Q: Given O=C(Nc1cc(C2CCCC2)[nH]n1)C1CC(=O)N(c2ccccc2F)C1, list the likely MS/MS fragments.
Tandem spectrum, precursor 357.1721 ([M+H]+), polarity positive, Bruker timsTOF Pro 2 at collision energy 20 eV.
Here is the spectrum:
ProductMz, height, Ion
124.056, 0.04, C7H7FN+
152.118, 0.06, C8H14N3+
206.129, 0.02, C11H16N3O+
234.124, 1.00, C12H16N3O2+
246.124, 0.03, C13H16N3O2+
357.173, 0.59, C19H22FN4O2+
CCS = 190.6
